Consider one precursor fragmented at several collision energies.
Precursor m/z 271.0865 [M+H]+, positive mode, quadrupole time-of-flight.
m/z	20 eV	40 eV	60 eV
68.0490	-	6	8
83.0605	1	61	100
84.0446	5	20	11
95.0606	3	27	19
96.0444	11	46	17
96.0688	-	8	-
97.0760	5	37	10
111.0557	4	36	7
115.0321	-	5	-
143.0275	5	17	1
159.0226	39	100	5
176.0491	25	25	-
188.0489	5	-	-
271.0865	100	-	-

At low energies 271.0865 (C10H15N4O3S+) dominates the spectrum; 83.0605 (C4H7N2+) does so at high energies.
{"formula": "C10H14N4O3S", "smiles": "Cc1nn(C)cc1S(=O)(=O)NCc1ocnc1C"}
